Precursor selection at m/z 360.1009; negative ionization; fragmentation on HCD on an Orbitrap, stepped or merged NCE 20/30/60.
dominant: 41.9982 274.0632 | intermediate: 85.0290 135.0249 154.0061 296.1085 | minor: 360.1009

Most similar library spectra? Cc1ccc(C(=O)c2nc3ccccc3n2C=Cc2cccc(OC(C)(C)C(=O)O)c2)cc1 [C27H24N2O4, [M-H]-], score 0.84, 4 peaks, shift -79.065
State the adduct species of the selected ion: [M-H]-
Calc. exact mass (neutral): 361.1081
Assigned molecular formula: C19H20ClNO4
Formula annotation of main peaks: 41.9982 CNO-
Are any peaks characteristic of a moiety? 41.9982 = cyanate
What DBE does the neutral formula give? 10
Detected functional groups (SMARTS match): carboxylic acid; amide; benzene ring; aryl chloride
Deduced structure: CC(C)(Oc1ccc(CCNC(=O)c2ccc(Cl)cc2)cc1)C(=O)O
Assigned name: bezafibrate
